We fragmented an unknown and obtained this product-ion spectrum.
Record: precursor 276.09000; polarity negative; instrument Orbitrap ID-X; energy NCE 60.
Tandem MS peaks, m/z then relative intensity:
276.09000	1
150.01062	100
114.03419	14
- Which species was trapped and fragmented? [M-H]-
- Best-fit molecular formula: C14H16ClN3O
- In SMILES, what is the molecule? O=C(NCC1CCNC1)c1cc2cc(Cl)ccc2[nH]1
